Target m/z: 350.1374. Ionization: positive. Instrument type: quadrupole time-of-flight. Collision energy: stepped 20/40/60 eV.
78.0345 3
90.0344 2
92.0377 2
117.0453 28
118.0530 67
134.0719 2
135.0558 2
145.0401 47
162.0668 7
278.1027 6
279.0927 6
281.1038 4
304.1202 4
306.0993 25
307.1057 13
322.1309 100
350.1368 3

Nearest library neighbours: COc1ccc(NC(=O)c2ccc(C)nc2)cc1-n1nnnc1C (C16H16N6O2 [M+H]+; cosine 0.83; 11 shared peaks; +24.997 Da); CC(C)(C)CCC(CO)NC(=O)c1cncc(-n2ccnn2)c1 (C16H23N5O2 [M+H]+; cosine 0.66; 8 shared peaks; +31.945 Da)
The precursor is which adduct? [M+H]+
Neutral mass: 349.1287
Chemical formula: C17H15N7O2
Top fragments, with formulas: 162.0668 C8H8N3O+; 145.0401 C8H5N2O+; 118.0530 C7H6N2+; 117.0453 C7H5N2+
Detected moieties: amide; methoxy; benzene ring; pyridine; imidazole
Please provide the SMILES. COc1ccc(NC(=O)c2ccc3nccn3c2)cc1-n1nnnc1C
